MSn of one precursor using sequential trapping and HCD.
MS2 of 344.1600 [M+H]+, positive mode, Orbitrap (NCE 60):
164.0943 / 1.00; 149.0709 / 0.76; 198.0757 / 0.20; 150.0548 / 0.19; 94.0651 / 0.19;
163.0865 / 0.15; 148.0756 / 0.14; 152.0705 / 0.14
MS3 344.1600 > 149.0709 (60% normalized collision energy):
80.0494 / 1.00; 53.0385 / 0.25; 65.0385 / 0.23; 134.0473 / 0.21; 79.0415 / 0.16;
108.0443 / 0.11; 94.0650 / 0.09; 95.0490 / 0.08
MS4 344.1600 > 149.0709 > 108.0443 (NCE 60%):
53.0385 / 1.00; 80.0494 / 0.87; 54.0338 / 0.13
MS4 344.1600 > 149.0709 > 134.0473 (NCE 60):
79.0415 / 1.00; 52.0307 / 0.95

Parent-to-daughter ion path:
C18H22N3O4+ -(C10H13NO3)-> C8H9N2O+ -(C2H3N)-> C6H6NO+
C18H22N3O4+ -(C10H13NO3)-> C8H9N2O+ -(CH3)-> C7H6N2O+
{"formula": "C18H21N3O4", "smiles": "CN1CCOc2ccc(NC(=O)c3coc(C4CCOCC4)n3)cc21"}
